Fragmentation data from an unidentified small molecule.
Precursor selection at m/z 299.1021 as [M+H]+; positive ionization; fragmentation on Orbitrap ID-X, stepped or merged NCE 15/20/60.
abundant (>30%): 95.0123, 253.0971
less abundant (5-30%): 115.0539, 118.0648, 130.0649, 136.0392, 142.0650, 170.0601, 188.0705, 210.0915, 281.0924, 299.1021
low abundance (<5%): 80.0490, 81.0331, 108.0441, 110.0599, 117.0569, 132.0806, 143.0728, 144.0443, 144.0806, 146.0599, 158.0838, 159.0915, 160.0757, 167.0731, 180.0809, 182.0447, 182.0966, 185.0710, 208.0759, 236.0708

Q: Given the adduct [M+H]+, what is the neutral mass? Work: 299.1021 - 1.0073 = 298.0948 Da.
23 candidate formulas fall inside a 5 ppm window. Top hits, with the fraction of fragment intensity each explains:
C10H15N6O3P +1.7 ppm, 66%
C16H14N2O4 -1.8 ppm, 100%
C8H16ClFN6O3 -2.8 ppm, 67%
C9H14N8O2S -4.1 ppm, 86%
Fragment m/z 170.0601 (C11H8NO+) is derivable from C16H14N2O4 only; C9H14N8O2S lacks the atoms for it.
The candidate C16H14N2O4 wins on explained fragment intensity; error -1.8 ppm, RDBE 11.
Diagnostic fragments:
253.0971 C15H13N2O2+, loss of formic acid (or H2O + CO) (CH2O2)
188.0705 C11H10NO2+, loss of C5H5NO2
170.0601 C11H8NO+, loss of C5H7NO3
136.0392 C7H6NO2+, loss of C9H9NO2
130.0649 C9H8N+, loss of C7H7NO4; indolylmethyl (quinolinium)
118.0648 C8H8N+, loss of C8H7NO4
95.0123 C5H3O2+, loss of C11H12N2O2
Fragment-to-structure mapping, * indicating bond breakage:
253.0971 *C(Cc1c[nH]c2ccccc12)NC(=O)c1ccco1
188.0705 *C(Cc1c[nH]c2ccccc12)C(=O)O
170.0601 *C(=O)C(*)Cc1c[nH]c2ccccc12
136.0392 *CC(*)NC(=O)c1ccco1
Correct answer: O=C(NC(Cc1c[nH]c2ccccc12)C(=O)O)c1ccco1 with formula C16H14N2O4
What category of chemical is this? Amino acids, peptides, and analogues
